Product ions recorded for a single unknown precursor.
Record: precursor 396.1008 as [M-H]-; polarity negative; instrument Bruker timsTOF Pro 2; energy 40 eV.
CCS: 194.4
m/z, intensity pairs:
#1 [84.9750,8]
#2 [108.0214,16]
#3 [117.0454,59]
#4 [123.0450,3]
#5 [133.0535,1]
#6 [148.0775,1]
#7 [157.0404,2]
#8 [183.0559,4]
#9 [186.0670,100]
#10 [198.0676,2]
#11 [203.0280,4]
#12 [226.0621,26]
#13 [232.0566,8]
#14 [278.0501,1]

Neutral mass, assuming [M-H]-: 396.1008 + 1.0073 = 397.1081 Da.
Searched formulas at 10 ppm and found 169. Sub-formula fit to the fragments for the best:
C13H16FN9O3S 0.0 ppm, 100%
C14H20N7O3PS -1.3 ppm, 99%
C20H19N3O4S -3.9 ppm, 100%
Candidate C20H19N3O4S preferred (-3.9 ppm, RDBE 13); candidates such as C13H16FN9O3S achieve the same coverage only with more heteroatom kinds.
My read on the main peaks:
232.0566 C11H10N3OS-, loss of C9H8O3
226.0621 C12H8N3O2-, loss of C8H10O2S
203.0280 C10H7N2OS-, loss of C10H11NO3
186.0670 C10H8N3O-, loss of C10H10O3S
183.0559 C11H7N2O-, loss of C9H11NO3S
117.0454 C7H5N2-, loss of C13H13NO4S
84.9750 C3HOS-, loss of C17H17N3O3
Record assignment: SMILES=COc1ccc(OCC(=O)N2CSCC2C(=O)Nc2ccc(C#N)cc2)cc1; formula=C20H19N3O4S
Stereochemistry: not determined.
